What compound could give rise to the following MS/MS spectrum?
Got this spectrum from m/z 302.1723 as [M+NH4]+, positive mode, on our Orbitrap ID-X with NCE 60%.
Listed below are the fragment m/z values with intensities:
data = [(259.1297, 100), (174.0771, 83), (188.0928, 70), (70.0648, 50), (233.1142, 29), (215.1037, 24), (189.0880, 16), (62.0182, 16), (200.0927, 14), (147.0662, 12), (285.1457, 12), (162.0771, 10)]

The [M+NH4]+ assignment implies a neutral mass of 302.1723 - 18.0338 = 284.1385 Da.
Tolerance 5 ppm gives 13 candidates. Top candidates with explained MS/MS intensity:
C14H16N6O -0.3 ppm, 96%
C16H19F3O -1.1 ppm, 53%
C14H24N2S2 +1.4 ppm, 38%
The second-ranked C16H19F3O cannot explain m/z 174.0771, whereas C14H16N6O assigns it as C8H8N5+.
With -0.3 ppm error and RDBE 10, C14H16N6O fits the fragments better than the alternatives.
Consistent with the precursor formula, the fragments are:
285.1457 C14H17N6O+, loss of ammonia from the adduct (H3N)
189.0880 C8H9N6+, loss of C6H11NO
174.0771 C8H8N5+, loss of C6H12N2O
162.0771 C7H8N5+, loss of C7H12N2O
147.0662 C7H7N4+, loss of C7H13N3O
Assign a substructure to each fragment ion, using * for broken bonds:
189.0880 *CCNc1nc(N*)c2cnn(C)c2n1
174.0771 *CCNc1nc(*)c2cnn(C)c2n1
162.0771 *CNc1nc(*)c2cnn(C)c2n1
Result: 2-((1-methyl-4-(phenylamino)-1H-pyrazolo(3,4-d)pyrimidin-6-yl)amino)ethanol | C14H16N6O | Cn1ncc2c(Nc3ccccc3)nc(NCCO)nc21
